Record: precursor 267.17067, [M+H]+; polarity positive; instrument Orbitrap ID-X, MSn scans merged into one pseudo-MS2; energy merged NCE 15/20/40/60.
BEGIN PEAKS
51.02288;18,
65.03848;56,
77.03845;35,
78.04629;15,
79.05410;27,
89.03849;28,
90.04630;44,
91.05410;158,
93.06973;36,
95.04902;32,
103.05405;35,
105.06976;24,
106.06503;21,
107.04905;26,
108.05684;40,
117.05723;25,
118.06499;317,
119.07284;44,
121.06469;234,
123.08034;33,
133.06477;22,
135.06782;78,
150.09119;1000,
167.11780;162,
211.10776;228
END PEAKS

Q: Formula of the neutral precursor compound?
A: C14H22N2O3
Q: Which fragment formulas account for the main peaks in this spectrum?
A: 211.10776 C10H15N2O3+; 167.11780 C9H15N2O+; 150.09119 C9H12NO+; 135.06782 C8H9NO+; 121.06469 C8H9O+; 118.06499 C8H8N+; 91.05410 C7H7+; 65.03848 C5H5+
Q: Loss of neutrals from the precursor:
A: C4H8 (butene) to 211.10776, C5H8O2 (a Boc group, as isobutene + CO2) to 167.11780
Q: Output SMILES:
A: C(C)(C)(C)OC(=O)NC(CN)c1ccccc1OC
